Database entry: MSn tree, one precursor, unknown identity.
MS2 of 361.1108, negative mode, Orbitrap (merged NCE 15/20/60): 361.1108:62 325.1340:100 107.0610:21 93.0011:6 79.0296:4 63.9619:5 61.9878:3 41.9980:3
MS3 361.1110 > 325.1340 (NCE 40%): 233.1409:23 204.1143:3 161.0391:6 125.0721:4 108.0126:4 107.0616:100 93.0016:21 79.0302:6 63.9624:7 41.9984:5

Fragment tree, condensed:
C14H22ClN4O3S- -(ClH)-> C14H21N4O3S-
Q: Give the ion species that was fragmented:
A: [M+Cl]-
Q: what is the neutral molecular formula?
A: C14H22N4O3S
Q: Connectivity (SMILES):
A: CCc1ncncc1C(=O)NC1CCN(S(=O)(=O)CC)CC1
